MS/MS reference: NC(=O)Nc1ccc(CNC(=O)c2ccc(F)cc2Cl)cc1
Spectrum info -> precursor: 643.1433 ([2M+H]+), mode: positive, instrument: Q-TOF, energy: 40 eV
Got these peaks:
**big peaks [above 30% of base peak]** 106.0655 [C7H8N+] 137.0721 149.0710 [C8H9N2O+]
**small peaks [below 5%]** 156.9846 [C7H3ClFO+]
